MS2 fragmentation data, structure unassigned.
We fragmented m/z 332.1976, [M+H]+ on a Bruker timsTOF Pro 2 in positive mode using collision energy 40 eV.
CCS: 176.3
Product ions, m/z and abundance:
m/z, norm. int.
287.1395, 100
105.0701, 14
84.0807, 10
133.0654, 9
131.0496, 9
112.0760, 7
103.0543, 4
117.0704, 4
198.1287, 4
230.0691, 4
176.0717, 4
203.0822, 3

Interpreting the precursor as [M+H]+ gives M = 332.1976 - 1.0073, i.e. 331.1903 Da.
Within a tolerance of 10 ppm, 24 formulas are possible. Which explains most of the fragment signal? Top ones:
C11H25N9OS +0.1 ppm, 93%
C18H25N3O3 +2.2 ppm, 100%
C13H26ClN7O +4.8 ppm, 83%
C12H26N7O2P +5.3 ppm, 89%
C11H22FN9O2 +6.9 ppm, 89%
m/z 198.1287 cannot arise from C11H25N9OS, but from C18H25N3O3 it is readily C14H16N+.
Assigned: C18H25N3O3; ppm error +2.2; rings + double bonds 8.
Formulas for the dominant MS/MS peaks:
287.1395 C16H19N2O3+, loss of dimethylamine or ethylamine (C2H7N)
133.0654 C9H9O+, loss of C9H17N3O2
131.0496 C9H7O+, loss of C9H19N3O2
112.0760 C6H10NO+, loss of C12H16N2O2
105.0701 C8H9+, loss of C10H17N3O3
103.0543 C8H7+, loss of C10H19N3O3
84.0807 C5H10N+, loss of C13H16N2O3
Fragment-to-structure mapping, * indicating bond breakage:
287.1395 *C(=O)c1cccc(CCN2C(=O)NC(C(C)(C)C)C2=O)c1
133.0654 *CCc1cccc(C(*)=O)c1
131.0496 *CCc1cccc(C(*)=O)c1
105.0701 *CCc1cccc(*)c1
Spectrum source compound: CC(C)(C)C1NC(=O)N(CCc2cccc(C(=O)N(C)C)c2)C1=O, C18H25N3O3.
